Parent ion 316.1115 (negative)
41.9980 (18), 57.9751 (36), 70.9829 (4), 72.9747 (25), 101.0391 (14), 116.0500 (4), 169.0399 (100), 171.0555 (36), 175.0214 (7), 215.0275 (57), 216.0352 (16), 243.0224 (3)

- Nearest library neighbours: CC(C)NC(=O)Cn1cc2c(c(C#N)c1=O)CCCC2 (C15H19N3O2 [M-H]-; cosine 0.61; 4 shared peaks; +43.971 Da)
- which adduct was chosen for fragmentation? [M-H]-
- What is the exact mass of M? 317.1198
- Neutral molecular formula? C16H19N3O2S
- Fragmentation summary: 215.0275 C11H7N2OS-; 171.0555 C10H7N2O-; 169.0399 C10H5N2O-
- For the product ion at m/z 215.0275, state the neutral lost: C5H11NO
- Rings/DBs: 9
- Tentative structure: CCN(CC)C(=O)CSc1nc(=O)cc(-c2ccccc2)[nH]1
- Instrument: Orbitrap ID-X
- Which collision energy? 60% (normalized)
